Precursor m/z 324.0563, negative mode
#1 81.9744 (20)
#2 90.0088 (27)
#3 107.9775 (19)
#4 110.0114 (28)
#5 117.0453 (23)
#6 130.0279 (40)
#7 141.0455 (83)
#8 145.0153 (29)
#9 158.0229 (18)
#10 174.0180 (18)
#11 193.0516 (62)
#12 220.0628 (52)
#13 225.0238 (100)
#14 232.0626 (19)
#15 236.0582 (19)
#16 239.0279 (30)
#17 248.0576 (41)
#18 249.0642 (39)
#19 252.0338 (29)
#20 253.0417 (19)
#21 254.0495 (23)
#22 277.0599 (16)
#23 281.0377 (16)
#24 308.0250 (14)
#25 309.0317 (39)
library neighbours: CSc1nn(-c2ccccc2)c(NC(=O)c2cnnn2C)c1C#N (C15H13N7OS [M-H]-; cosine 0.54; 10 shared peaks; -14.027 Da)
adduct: [M-H]-
neutral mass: 325.0633
formula: C15H11N5O2S
fragments: 309.0317 C14H7N5O2S-, 248.0576 C13H6N5O-, 232.0626 C13H6N5-, 225.0238 C11H5N4S-, 193.0516 C11H5N4-
neutral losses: CH3 (a methyl radical) to 309.0317
smiles: CSc1nn(-c2ccccc2)c(NC(=O)c2cocn2)c1C#N
instrument: Bruker timsTOF Pro 2
collision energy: 40 eV
ccs: 175.9
